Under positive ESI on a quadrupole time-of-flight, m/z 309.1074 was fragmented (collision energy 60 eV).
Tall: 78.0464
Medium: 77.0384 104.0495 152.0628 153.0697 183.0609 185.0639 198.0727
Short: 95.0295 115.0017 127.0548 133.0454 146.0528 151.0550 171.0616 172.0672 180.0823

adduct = [M+H]+
candidate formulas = C12H18F2N2O3S (-1.6 ppm), C15H17FN2O2S (+2.1 ppm), C16H18FO3P (+7.7 ppm), C13H21ClO6 (-8.3 ppm), C9H18Cl2N8 (-9.8 ppm); 52 CHNOPSFCl formulas within 10 ppm
formula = C15H17FN2O2S
diagnostic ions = 77.0384 = phenyl
smiles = S(=O)(=O)(Nc1cccc(CN(C)C)c1)c1cccc(F)c1
